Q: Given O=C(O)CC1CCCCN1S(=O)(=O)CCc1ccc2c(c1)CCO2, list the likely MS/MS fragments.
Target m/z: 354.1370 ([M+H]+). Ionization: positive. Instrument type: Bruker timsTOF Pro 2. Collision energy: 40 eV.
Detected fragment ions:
94.041:25 121.065:100 150.056:14 159.118:11 170.120:15 189.129:53 211.035:20
Ion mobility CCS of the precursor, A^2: 185.4
